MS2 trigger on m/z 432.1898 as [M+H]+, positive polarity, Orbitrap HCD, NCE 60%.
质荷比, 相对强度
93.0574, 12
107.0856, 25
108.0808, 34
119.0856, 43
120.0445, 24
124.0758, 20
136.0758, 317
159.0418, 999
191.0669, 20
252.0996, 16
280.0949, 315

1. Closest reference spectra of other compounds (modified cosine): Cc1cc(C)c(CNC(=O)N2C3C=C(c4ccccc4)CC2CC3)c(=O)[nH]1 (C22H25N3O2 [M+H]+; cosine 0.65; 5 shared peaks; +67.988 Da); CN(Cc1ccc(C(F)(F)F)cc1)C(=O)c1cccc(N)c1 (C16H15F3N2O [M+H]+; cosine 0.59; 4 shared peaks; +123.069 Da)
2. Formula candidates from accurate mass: C16H33NO10S (0.0 ppm), C18H36ClFNO3PS (-0.2 ppm), C23H24F3N3O2 (+1.1 ppm), C22H29ClF3NO2 (-3.2 ppm), C16H35FN3O3PS2 (-3.8 ppm); 67 CHNOPSFCl formulas within 5 ppm
3. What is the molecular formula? C23H24F3N3O2
4. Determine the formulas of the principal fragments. 280.0949 C15H13F3NO+; 159.0418 C8H6F3+; 136.0758 C8H10NO+
5. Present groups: amide; benzene ring; pyridine; trifluoromethyl
6. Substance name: DM-01
7. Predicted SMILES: c1(CNC(=O)c2c(C)cn(Cc3ccc(C(F)(F)F)cc3)c2C)c(C)cc(C)[nH]c1=O
